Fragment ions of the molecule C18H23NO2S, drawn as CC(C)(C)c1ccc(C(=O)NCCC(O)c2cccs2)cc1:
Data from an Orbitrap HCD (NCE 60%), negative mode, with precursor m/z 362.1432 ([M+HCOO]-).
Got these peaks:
tall, 30-100% at m/z 44.9977.
medium, 5-30% at m/z 41.9980	82.9955	176.1073.
